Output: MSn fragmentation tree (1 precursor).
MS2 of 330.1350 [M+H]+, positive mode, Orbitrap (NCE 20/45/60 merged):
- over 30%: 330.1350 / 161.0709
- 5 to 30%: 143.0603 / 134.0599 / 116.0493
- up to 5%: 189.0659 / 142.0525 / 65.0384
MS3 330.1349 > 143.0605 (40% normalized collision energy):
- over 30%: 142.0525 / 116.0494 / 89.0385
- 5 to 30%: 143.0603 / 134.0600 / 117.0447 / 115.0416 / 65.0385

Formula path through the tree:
C19H16N5O+ -(C10H9N3O)-> C9H7N2+
Formula: C19H15N5O
Smiles: O=C(c1cc(-n2cccc2)ccn1)N1CCn2c1nc1ccccc12
